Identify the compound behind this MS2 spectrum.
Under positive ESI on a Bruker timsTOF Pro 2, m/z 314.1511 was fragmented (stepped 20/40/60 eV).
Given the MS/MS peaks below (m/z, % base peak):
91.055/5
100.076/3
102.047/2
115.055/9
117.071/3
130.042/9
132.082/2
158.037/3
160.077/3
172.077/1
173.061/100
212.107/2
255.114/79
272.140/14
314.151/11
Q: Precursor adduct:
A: [M+H]+
Q: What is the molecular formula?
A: C17H19N3O3
Q: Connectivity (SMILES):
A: CCc1ccc2occ(-c3nc(C(C)(C)NC(C)=O)no3)c2c1
